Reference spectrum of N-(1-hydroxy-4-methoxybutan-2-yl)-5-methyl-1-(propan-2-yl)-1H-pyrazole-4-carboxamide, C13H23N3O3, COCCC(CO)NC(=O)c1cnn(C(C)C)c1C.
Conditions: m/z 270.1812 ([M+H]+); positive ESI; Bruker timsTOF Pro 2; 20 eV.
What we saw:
151.0872	100	C8H11N2O+
270.1819	85	C13H24N3O3+
125.1077	55	C7H13N2+
120.1026	40	C5H14NO2+
109.0400	34	C5H5N2O+
196.1082	21	C9H14N3O2+
210.1232	13	C10H16N3O2+
83.0603	12	C4H7N2+
102.0918	12	C5H12NO+
228.1341	8	C10H18N3O3+
70.0651	7	C4H8N+
146.0816	5	C6H12NO3+
CCS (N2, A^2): 167.5
